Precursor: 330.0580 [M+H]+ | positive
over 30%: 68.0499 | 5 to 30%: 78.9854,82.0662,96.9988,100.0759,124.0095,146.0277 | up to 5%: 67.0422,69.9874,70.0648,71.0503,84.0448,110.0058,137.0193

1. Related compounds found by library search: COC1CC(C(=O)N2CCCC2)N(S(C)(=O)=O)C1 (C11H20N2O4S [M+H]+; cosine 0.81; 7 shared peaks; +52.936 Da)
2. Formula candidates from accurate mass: C12H15N3O4S2 (+1.0 ppm), C17H9F2NO4 (+2.3 ppm), C9H16FN3O5S2 (-2.5 ppm); 85 CHNOPSFCl formulas within 10 ppm
3. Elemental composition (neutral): C12H15N3O4S2
4. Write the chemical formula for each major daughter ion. 146.0277 C5H8NO2S+, 124.0095 C5H4N2S+, 100.0759 C5H10NO+, 84.0448 C4H6NO+, 82.0662 C5H8N+, 78.9854 CH3O2S+, 68.0499 C4H6N+
5. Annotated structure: c1(C2CC(OC)CN2S(C)(=O)=O)nc(-c2cccs2)no1
6. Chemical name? 5-[(2R,4S)-1-methanesulfonyl-4-methoxypyrrolidin-2-yl]-3-(thiophen-2-yl)-1,2,4-oxadiazole
7. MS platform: Bruker timsTOF Pro 2
8. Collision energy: 60 eV
9. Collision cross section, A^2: 245.2
